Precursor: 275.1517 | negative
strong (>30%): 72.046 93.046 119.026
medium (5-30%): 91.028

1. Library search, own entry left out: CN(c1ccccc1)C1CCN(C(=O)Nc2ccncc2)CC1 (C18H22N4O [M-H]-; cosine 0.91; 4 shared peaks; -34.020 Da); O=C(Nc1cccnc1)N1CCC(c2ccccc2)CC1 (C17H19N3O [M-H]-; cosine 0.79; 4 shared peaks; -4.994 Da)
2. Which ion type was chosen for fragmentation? [M-H]-
3. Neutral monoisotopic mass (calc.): 276.1586
4. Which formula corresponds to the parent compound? C14H20N4O2
5. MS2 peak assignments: 119.026 C6H3N2O-; 93.046 C5H5N2-; 72.046 C3H6NO-
6. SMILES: CC(=O)N(C)C1CCN(C(=O)Nc2ccncc2)CC1
7. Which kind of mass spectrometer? Bruker timsTOF Pro 2
8. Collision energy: 60 eV
9. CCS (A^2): 172.0
